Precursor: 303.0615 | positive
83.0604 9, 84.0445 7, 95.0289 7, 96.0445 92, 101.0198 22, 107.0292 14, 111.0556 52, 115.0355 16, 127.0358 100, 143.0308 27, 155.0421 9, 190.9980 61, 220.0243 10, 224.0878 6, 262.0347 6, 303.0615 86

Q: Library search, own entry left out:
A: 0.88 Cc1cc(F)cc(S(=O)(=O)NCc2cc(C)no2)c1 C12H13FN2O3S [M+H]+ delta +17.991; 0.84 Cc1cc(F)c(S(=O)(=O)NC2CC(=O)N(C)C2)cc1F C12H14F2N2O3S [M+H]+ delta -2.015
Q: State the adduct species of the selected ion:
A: [M+H]+
Q: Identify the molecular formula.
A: C12H12F2N2O3S
Q: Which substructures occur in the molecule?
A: sulfonamide, benzene ring, aryl fluoride
Q: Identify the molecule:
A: 2,5-difluoro-4-methyl-N-[(3-methyl-1,2-oxazol-5-yl)methyl]benzene-1-sulfonamide
Q: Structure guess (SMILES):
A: N(Cc1cc(C)no1)S(=O)(=O)c1cc(F)c(C)cc1F
Q: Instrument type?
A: Bruker timsTOF Pro 2
Q: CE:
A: stepped 20/40/60 eV
Q: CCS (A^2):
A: 166.9
